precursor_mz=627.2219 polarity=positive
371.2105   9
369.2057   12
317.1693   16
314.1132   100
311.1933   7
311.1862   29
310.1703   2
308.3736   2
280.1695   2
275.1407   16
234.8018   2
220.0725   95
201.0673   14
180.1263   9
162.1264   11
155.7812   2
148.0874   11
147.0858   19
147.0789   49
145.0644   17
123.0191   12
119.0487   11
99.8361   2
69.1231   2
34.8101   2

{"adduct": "[2M+H]+", "neutral_mass": "313.1063", "formula": "C16H15N3O4", "fragments": "314.1132 C16H16N3O4+, 220.0725 C10H10N3O3+, 147.0789 C10H11O+, 145.0644 C10H9O+, 123.0191 C5H3N2O2+", "smiles": "c1cc(O)ccc1C1CCCN1C(=O)c1cnc(C(=O)O)cn1", "instrument": "Bruker timsTOF Pro 2", "collision_energy": "stepped 20/40/60 eV", "ccs": "240.7"}
